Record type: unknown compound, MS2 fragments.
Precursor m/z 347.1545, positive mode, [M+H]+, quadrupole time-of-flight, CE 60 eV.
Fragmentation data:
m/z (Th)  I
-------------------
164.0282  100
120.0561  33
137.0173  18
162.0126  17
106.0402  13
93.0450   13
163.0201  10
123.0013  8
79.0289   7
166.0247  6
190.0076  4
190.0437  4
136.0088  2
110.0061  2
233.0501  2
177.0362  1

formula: C17H22N4O2S
smiles: CC1CCCCC1OCCNC(=O)c1cnc(-c2ncccn2)s1
name: N-{2-[(2-methylcyclohexyl)oxy]ethyl}-2-(pyrimidin-2-yl)-1,3-thiazole-5-carboxamide
